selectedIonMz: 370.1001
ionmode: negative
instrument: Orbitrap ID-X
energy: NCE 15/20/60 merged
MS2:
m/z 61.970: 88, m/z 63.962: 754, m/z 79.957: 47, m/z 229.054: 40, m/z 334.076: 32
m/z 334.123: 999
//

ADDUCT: [M+Cl]-
FORMULA: C16H21N3O3S
GROUPS: sulfonamide, benzene ring, pyrazole
SMILES: Cc1cccc(CS(=O)(=O)Nc2cnn(C3CCOCC3)c2)c1
